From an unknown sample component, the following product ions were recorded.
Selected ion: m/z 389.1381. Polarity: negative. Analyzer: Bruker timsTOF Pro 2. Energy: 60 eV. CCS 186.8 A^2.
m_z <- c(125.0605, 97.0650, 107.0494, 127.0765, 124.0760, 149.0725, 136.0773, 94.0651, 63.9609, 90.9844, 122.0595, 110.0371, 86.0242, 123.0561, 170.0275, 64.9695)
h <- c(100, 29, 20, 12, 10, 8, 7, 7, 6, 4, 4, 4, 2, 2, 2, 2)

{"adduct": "[M+HCOO]-", "formula": "C15H24N2O5S", "smiles": "C1CC(C(=O)NC)C2(CN(C(=O)C3(O)CC(C)(C)C3)C2)S1(=O)=O"}
